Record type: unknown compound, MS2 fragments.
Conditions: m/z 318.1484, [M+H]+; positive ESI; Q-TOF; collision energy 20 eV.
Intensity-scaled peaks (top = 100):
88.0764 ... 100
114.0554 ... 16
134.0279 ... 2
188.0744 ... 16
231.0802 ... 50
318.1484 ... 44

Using [M+H]+, the arithmetic 318.1484 - 1.0073 gives 317.1411 Da for M.
Within 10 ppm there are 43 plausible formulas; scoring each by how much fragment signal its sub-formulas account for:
C13H23N3O4S +0.6 ppm, 100%
C12H26F2NO2PS +6.7 ppm, 100%
C11H22F3N3O2S +8.3 ppm, 100%
Tied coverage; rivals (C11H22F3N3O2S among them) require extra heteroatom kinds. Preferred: C13H23N3O4S, +0.6 ppm, RDBE 4.
Main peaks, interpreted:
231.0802 C9H15N2O3S+, loss of morpholine (C4H9NO)
188.0744 C8H14NO2S+, loss of C5H10N2O2
114.0554 C5H8NO2+, loss of C8H16N2O2S
88.0764 C4H10NO+, loss of C9H14N2O3S
Rough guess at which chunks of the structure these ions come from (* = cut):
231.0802 *C(=O)NC1CCCN(S(=O)(=O)C2CC2)C1
188.0744 *C1CCCN(S(=O)(=O)C2CC2)C1
114.0554 *C(=O)N1CCOCC1
88.0764 *N1CCOCC1
Answer: C13H23N3O4S, C1CC(NC(=O)N2CCOCC2)CN(S(=O)(=O)C2CC2)C1
